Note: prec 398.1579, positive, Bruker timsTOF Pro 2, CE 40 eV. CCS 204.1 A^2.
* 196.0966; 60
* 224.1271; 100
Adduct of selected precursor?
[M+Na]+
Candidate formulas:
C13H31ClN3O5P (-0.8 ppm), C20H25NO6 (+1.3 ppm), C13H22F5N5O2 (-1.8 ppm); 71 CHNOPSFCl formulas within 10 ppm
State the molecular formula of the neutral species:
C20H25NO6
Annotation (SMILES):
c1(C2CC2C(=O)N(CCC(=O)O)C2CCOCC2)ccc2c(c1)OCCO2
